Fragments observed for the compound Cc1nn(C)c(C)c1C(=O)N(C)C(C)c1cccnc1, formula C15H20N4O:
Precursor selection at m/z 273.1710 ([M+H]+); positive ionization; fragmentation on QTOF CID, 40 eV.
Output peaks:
strong (>30%): 137.072 [C7H9N2O+]
medium (5-30%): 80.050 [C5H6N+] 106.066 [C7H8N+] 108.082 [C7H10N+]
weak (<5%): 110.085 [C6H10N2+] 111.093 [C6H11N2+]
Collision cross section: 168.8
